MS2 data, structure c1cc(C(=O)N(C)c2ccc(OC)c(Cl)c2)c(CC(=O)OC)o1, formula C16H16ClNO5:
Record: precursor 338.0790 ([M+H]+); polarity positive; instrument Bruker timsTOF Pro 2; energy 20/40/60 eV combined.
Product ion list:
intermediate [5-30%]: 172.068 186.092 [C12H12NO+] 200.071 [C12H10NO2+] 207.045 235.040 278.058 [C14H13ClNO3+] 306.053 [C15H13ClNO4+] | dominant [above 30% of base peak]: 109.029 [C6H5O2+] 139.039 [C7H7O3+] 167.034 [C8H7O4+] 250.063 [C13H13ClNO2+]
Ion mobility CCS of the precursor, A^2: 174.9
